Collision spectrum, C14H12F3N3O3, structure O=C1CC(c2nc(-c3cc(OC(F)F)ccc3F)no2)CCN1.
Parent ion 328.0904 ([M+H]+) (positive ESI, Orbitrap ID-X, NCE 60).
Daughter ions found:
53.0382 3
55.0176 52
55.0540 42
68.0491 4
69.0332 9
70.0648 27
80.0490 8
96.0440 6
98.0596 100
111.9849 2
126.0545 6
155.0407 2
